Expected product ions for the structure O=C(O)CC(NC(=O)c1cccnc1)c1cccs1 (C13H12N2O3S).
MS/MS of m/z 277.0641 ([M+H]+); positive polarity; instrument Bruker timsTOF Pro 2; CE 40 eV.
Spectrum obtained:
78.035|11; 80.050|24; 85.011|5; 96.045|4; 106.029|6; 113.006|16; 123.056|100; 133.040|5
CCS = 167.2
